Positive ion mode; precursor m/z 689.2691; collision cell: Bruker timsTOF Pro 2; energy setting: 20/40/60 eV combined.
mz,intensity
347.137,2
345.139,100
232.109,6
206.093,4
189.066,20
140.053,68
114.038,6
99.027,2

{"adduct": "[2M+H]+", "formula": "C17H20N4O2S", "smiles": "O=C(NC(C)c1sc(C)nc1C)c1cccc(N2CCNC2=O)c1"}
